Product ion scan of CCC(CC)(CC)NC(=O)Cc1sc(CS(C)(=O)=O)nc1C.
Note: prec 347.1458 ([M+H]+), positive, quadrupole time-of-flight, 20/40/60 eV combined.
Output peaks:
mz: 85.011; ab: 10
mz: 125.030; ab: 2
mz: 126.038; ab: 100
mz: 169.044; ab: 10
mz: 170.051; ab: 15
mz: 249.037; ab: 42
mz: 268.161; ab: 19
mz: 347.147; ab: 35
CCS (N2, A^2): 190.4
